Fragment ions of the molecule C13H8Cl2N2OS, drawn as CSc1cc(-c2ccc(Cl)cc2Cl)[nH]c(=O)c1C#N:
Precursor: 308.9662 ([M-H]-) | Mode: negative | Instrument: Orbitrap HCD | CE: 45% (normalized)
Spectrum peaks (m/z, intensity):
265.9465 100
293.9414 91
308.9650 31
41.9980 13
281.9539 11
249.9693 3
46.9955 3
272.9880 2
